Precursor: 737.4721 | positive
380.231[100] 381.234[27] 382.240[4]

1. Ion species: [2M+Na]+
2. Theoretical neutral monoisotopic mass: 357.2416
3. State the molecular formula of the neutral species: C21H31N3O2
4. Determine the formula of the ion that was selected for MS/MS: C42H62N6NaO4+
5. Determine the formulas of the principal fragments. 380.231 C21H31N3NaO2+
6. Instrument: Bruker timsTOF Pro 2
7. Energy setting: stepped 20/40/60 eV
8. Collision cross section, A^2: 275.6
